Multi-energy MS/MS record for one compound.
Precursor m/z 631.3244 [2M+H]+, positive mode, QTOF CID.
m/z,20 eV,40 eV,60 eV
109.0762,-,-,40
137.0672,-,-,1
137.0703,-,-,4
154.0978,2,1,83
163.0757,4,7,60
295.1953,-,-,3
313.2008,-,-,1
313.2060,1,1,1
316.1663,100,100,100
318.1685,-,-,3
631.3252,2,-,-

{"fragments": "316.1663 C17H22N3O3+; 163.0757 C10H11O2+; 154.0978 C7H12N3O+; 109.0762 C6H9N2+", "formula": "C17H21N3O3", "smiles": "Cc1n[nH]c(C)c1CC(=O)NC(C)(C)c1ccc2c(c1)OCO2"}
